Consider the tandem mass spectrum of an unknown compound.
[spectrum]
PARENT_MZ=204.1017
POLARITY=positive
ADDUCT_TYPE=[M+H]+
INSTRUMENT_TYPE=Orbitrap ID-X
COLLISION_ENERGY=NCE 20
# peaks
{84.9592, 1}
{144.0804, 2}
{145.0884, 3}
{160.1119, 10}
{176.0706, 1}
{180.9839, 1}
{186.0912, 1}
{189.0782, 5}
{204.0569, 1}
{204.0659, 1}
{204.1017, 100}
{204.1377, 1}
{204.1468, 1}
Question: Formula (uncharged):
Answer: C12H13NO2
Question: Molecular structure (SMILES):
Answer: CC1(C)C(C)=Nc2cccc(C(=O)O)c21
